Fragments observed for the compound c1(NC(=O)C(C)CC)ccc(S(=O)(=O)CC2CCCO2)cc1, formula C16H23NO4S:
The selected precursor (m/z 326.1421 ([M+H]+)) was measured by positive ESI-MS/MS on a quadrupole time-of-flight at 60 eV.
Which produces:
5-30%: 147.067; 146.060 [C9H8NO+]; 140.017 [C6H6NOS+]; 132.081 [C9H10N+]; 118.065 [C8H8N+]; 106.066; 94.065 [C6H8N+]; 80.049 [C5H6N+]; 65.039 [C5H5+]
above 30% of base peak: 108.044; 93.057 [C6H7N+]; 92.050 [C6H6N+]
Ion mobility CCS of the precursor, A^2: 181.8
